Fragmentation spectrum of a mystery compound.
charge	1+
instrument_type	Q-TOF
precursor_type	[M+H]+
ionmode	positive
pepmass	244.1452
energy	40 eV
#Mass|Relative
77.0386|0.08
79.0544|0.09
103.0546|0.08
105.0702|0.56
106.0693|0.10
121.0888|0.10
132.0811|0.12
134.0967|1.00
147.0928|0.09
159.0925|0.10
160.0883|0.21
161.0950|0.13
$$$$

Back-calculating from [M+H]+, 244.1452 - 1.0073 yields a neutral mass of 243.1379 Da.
Elemental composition C14H17N3O (+3.1 ppm, RDBE 8), picked from 8 formulas within 10 ppm.
Diagnostic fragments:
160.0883 C9H10N3+, loss of C5H8O
134.0967 C9H12N+, loss of C5H6N2O
132.0811 C9H10N+, loss of C5H8N2O
121.0888 C8H11N+, loss of C6H7N2O
105.0702 C8H9+, loss of C6H9N3O
Cleavage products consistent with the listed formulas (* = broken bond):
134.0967 *CNc1c(C)cccc1C
132.0811 *CNc1c(C)cccc1C
121.0888 *Nc1c(C)cccc1C
105.0702 *c1c(C)cccc1C
So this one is N-[(5-cyclopropyl-1,2,4-oxadiazol-3-yl)methyl]-2,6-dimethylaniline, C14H17N3O, with SMILES Cc1cccc(C)c1NCc1noc(C2CC2)n1.
